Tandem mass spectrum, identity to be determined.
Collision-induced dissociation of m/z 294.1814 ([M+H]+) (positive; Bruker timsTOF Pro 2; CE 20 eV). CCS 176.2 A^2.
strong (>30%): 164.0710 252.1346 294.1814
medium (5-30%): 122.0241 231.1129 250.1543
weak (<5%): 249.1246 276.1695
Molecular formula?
C15H23N3O3
Suggested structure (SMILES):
CC(C)Oc1cncc(C(=O)N2CC(O)C(N(C)C)C2)c1
Compound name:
(3S,4S)-4-(dimethylamino)-1-[5-(propan-2-yloxy)pyridine-3-carbonyl]pyrrolidin-3-ol
